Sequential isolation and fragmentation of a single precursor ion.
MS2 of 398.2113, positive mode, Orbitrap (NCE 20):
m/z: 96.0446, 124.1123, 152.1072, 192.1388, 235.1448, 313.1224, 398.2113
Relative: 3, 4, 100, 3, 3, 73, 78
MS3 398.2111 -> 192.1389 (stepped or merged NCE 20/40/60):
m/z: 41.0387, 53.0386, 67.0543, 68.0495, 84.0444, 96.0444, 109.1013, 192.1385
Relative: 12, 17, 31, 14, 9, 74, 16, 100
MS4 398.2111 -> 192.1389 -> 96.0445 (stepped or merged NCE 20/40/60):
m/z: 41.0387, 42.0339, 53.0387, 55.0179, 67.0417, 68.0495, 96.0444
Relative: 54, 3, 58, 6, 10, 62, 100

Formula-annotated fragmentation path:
C19H32N3O4S+ -(C7H14N2O3S)-> C12H18NO+ -(C7H12)-> C5H6NO+
What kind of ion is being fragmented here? [M+H]+
Molecular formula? C19H31N3O4S
Assigned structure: CC(C)C1C(=O)N(S(C)(=O)=O)C2CCN(C(=O)C=CCN3CCCCC3)C12
